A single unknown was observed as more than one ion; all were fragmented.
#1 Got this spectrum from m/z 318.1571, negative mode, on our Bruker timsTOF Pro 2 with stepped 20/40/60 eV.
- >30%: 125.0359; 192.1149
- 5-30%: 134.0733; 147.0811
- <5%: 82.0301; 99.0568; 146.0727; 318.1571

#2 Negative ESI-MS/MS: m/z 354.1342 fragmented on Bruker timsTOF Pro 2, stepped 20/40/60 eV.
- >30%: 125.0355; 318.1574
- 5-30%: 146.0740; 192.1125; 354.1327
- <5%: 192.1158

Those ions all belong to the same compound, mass 319.1644 from 318.1571 as [M-H]-, 319.1648 from 354.1342 as [M+Cl]-.
formula: C15H21N5O3
fragments: from the [M+Cl]- precursor, 318.1574 C15H20N5O3-, 192.1125 C10H14N3O-, 125.0355 C5H5N2O2-
smiles: Cc1nc(N2CCOCC2)ccc1NC(=O)NC1(C(N)=O)CC1
name: 1-({[2-methyl-6-(morpholin-4-yl)pyridin-3-yl]carbamoyl}amino)cyclopropane-1-carboxamide
